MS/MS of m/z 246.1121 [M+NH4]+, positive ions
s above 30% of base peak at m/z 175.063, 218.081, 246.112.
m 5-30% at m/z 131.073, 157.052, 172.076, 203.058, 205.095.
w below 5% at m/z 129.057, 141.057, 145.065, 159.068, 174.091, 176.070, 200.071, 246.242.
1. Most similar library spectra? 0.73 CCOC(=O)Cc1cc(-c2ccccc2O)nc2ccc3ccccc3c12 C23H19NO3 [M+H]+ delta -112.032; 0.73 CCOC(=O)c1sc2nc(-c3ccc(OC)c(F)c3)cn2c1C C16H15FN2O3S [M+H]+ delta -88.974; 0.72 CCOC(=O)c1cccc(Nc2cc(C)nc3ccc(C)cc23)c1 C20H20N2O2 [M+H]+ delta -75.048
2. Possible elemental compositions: C14H12O3 (-1.6 ppm), C5H14FN4O3P (-2.1 ppm), C8H13N4O2P (+2.9 ppm), C7H12N6OS (-4.6 ppm); 9 CHNOPSFCl formulas within 5 ppm
3. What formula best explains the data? C14H12O3
4. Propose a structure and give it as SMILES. c1cc2ccccc2c2c1OCC(C(=O)O)C2
5. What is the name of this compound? 2,3-dihydro-1H-benzo[f]chromene-2-carboxylic acid
6. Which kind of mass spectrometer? Orbitrap ID-X
7. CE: NCE 20/30/60 merged
